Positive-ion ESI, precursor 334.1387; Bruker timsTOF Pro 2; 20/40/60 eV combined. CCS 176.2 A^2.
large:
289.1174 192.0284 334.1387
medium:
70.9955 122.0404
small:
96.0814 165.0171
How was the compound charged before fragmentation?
[M+H]+
Monoisotopic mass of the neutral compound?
333.1311
Which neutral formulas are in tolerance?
C10H20N7O4P (0.0 ppm), C11H19F4N3O4 (+0.8 ppm), C17H20FN3OS (+0.9 ppm), C10H24ClN3O7 (+3.4 ppm); 52 CHNOPSFCl formulas within 10 ppm
Formula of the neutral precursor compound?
C17H20FN3OS
Can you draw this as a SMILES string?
O=C(N)C1(C)CCCCN1Cc1csc(-c2ccccc2F)n1
